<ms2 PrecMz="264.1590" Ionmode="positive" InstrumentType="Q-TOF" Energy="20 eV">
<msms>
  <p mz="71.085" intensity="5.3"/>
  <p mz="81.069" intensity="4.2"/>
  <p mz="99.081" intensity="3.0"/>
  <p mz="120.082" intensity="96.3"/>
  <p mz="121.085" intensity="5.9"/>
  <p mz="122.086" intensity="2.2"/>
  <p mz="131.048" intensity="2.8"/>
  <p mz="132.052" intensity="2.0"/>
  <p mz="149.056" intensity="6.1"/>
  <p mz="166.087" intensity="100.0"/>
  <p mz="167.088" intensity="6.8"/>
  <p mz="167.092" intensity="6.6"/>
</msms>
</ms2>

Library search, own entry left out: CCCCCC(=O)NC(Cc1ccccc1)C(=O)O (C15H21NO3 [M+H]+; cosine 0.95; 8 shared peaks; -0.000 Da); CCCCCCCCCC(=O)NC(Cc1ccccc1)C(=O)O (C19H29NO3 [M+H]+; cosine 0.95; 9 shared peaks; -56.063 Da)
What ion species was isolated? [M+H]+
Which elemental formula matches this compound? C15H21NO3
Q: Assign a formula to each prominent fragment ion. 166.087 C9H12NO2+, 120.082 C8H10N+, 99.081 C6H11O+, 81.069 C6H9+, 71.085 C5H11+
Indicative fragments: 120.082 = phenylalanine immonium
What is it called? 2-(4-methylpentanamido)-3-phenylpropanoic acid
Output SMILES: CC(C)CCC(=O)NC(Cc1ccccc1)C(=O)O
